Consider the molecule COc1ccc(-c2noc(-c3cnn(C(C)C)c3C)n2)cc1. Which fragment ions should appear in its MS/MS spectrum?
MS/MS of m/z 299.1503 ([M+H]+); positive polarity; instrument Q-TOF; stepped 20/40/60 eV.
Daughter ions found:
<77.039, 3> [C6H5+], <82.029, 4>, <109.040, 100>
<147.056, 25> [C8H7N2O+], <149.071, 7> [C8H9N2O+], <151.087, 31>
<175.051, 10> [C9H7N2O2+], <257.104, 50> [C13H13N4O2+], <299.151, 22> [C16H19N4O2+]
CCS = 179.3
